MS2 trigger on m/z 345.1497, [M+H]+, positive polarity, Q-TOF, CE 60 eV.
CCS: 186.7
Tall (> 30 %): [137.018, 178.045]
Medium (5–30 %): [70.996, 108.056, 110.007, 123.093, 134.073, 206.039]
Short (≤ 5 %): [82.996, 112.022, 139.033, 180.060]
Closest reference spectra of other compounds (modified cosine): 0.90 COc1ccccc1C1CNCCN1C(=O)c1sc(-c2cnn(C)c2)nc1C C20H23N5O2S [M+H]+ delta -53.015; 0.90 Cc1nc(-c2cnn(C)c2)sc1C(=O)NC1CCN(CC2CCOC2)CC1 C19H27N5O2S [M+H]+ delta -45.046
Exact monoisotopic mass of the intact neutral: 344.1419
Formulas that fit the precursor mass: C16H20N6OS (+1.4 ppm), C15H24F4O2S (-2.6 ppm), C14H22FN4O3P (+3.1 ppm), C13H18F6N4 (-3.3 ppm); 68 CHNOPSFCl formulas within 10 ppm
Q: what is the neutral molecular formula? C16H20N6OS
Major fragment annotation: 206.039 C9H8N3OS+, 178.045 C8H8N3S+, 137.018 C6H5N2S+, 134.073 C7H8N3+, 110.007 C5H4NS+
Groups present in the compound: amide; pyrazole; thiazole
Structure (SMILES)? Cc1nc(-c2cnn(C)c2)sc1C(=O)NCC(C)Cn1cccn1
